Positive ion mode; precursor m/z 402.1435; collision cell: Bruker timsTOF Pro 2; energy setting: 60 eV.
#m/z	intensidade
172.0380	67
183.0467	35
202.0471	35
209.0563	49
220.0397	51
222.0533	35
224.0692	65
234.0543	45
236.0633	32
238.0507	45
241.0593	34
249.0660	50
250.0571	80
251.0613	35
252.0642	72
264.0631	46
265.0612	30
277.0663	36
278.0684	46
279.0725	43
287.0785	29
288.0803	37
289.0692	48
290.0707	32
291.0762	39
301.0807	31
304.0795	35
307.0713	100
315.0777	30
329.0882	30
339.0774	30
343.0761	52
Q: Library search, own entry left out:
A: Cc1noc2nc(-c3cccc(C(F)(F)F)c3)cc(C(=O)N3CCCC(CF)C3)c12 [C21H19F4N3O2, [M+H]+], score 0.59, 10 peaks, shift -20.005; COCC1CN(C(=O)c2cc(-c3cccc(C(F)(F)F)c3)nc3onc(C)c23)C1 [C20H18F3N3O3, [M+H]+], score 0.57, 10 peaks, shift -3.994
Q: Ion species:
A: [M+H]+
Q: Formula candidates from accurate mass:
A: C21H18F3N3O2 (+2.8 ppm), C16H25ClN5O3P (-5.3 ppm), C13H25F6N3S2 (-7.9 ppm), C16H27F3NO3PS (-9.8 ppm); 139 CHNOPSFCl formulas within 10 ppm
Q: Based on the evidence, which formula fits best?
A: C21H18F3N3O2
Q: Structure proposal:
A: Cc1noc2nc(-c3cccc(C(F)(F)F)c3)cc(C(=O)N3CCCC4CC43)c12
